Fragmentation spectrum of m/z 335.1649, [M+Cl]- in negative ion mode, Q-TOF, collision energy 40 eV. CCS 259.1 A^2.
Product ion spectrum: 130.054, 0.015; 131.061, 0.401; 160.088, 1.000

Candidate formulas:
C17H24N4O (+1.6 ppm), C14H25FN4O2 (-2.2 ppm), C16H29ClN2O (-4.5 ppm); 11 CHNOPSFCl formulas within 10 ppm
Give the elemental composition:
C17H24N4O
Write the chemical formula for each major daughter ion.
160.088 C9H10N3-; 131.061 C8H7N2-
Unsaturation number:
8
Structure, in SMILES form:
CC1CCCCC1NC(=O)NCCc1nc2ccccc2[nH]1
